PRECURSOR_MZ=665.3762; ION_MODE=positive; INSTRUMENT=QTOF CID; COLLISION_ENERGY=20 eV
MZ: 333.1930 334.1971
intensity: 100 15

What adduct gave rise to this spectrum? [2M+H]+
MolecularFormula: C17H24N4O3
How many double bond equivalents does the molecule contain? 8
